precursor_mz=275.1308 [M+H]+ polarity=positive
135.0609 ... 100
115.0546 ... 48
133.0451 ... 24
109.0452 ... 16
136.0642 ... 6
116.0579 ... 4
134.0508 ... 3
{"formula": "C14H15FN4O", "precursor_ion": "C14H16FN4O+", "diagnostic_ions": "109.0452 = fluorobenzyl", "smiles": "O=C(CCn1ccnn1)NC1CC1c1cccc(F)c1", "name": "N-[(1R,2S)-2-(3-fluorophenyl)cyclopropyl]-3-(1H-1,2,3-triazol-1-yl)propanamide", "instrument": "Bruker timsTOF Pro 2", "collision_energy": "40 eV", "ccs": "172.1"}
